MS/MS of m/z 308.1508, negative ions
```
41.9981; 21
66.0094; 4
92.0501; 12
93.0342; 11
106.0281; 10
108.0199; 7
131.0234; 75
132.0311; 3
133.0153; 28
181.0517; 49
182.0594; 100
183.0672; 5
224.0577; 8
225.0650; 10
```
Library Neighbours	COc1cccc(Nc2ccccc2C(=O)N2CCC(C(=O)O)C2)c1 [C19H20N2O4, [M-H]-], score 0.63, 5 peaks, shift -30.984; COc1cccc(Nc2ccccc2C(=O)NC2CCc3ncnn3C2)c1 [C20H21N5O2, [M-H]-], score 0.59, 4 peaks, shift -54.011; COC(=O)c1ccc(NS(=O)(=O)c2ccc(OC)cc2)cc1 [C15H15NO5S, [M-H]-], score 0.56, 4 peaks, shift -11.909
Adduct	[M-H]-
Neutral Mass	309.1590
Candidate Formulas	C17H27NS2 (-1.3 ppm), C14H25F2NO2S (+2.2 ppm), C9H20F5N5O (-2.3 ppm), C17H19N5O (-2.9 ppm), C10H24N5O4P (+4.8 ppm); 11 CHNOPSFCl formulas within 5 ppm
Formula	C17H19N5O
Fragments	182.0594 C10H6N4-; 181.0517 C10H5N4-; 131.0234 C5HN5-
Smiles	c1ccc(Oc2nc(NC3CCCCC3)c3[nH]cnc3n2)cc1
Instrument	Orbitrap ID-X
Collision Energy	NCE 60
